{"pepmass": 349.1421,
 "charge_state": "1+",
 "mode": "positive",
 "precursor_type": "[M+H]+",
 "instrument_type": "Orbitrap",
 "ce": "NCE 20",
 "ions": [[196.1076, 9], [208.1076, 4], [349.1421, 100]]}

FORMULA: C17H21ClN4O2
GROUPS: methoxy; aniline nitrogen; benzene ring; piperazine; pyrimidine; aryl chloride
SMILES: COCc1nc(OC)cc(N2CCN(c3cccc(Cl)c3)CC2)n1
